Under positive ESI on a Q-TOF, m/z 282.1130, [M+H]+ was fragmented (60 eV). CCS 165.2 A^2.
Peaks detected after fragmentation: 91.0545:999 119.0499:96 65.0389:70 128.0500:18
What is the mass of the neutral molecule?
281.1052
Parent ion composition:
C17H16NO3+
Top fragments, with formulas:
119.0499 C8H7O+, 91.0545 C7H7+
Any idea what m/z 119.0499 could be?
C8H7O+
Loss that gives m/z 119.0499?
C9H9NO2
Do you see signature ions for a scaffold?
91.0545 = benzyl/tropylium
Predicted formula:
C17H15NO3
Unsaturation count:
11
Which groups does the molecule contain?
carboxylic acid; amide; benzene ring
Please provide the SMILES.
c1(C)ccccc1C(=O)N1CCc2cc(C(=O)O)ccc21
